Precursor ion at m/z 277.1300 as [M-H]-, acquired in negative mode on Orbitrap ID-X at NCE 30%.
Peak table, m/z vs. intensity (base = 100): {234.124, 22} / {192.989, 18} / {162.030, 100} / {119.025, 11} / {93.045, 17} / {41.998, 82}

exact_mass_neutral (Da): 278.1379
Candidate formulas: C11H20F2N4S (-1.4 ppm), C13H18N4O3 (-2.2 ppm), C13H21ClF2N2 (+4.1 ppm); 7 CHNOPSFCl formulas within 5 ppm
Formula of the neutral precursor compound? C13H18N4O3
Any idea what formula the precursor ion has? C13H17N4O3-
Fragment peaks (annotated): 234.124 C12H16N3O2-; 162.030 C7H4N3O2-; 41.998 CNO-
List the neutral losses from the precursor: CHNO (isocyanic acid) to 234.124
SMILES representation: CN(CC1CCOC1)C(=O)Nc1cccc(C(N)=O)n1
